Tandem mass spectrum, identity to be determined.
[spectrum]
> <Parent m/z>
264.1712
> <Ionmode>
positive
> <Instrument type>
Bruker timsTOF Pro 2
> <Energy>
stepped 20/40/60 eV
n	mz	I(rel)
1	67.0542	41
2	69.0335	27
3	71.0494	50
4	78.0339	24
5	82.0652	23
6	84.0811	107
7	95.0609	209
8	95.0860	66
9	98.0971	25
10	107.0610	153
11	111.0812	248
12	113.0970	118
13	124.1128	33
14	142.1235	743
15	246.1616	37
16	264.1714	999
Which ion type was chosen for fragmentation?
[M+H]+
Formula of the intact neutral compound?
C14H21N3O2
Structure, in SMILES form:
O=C(CN1CCCC1CCCO)Nc1cccnc1
